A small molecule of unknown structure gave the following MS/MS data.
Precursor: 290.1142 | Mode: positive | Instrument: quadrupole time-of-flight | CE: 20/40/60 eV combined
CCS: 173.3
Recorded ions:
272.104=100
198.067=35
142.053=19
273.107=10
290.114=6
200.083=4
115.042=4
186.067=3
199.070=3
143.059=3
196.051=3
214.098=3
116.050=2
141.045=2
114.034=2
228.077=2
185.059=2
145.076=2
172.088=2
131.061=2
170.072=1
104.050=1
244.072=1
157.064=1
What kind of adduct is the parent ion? [M+H]+. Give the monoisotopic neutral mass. 289.1063. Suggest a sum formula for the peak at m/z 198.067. C11H8N3O+. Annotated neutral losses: H2O (water) to 272.104. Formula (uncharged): C14H15N3O4. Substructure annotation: carboxylic acid; amide; benzene ring; pyrazole. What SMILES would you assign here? CCOCC(=O)Nc1cccc(-n2ccc(C(=O)O)n2)c1.
